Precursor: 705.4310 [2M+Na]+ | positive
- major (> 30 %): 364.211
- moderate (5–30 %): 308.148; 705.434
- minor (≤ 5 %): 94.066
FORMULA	C19H27N5O
RDBE	9
SMILES	CN1CCN(C(=O)c2ncn(C(C)(C)C)n2)CC1Cc1ccccc1
NAME	2-benzyl-4-(1-tert-butyl-1H-1,2,4-triazole-3-carbonyl)-1-methylpiperazine
INSTRUMENT	Bruker timsTOF Pro 2
COLLISION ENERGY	stepped 20/40/60 eV
CCS	279.1
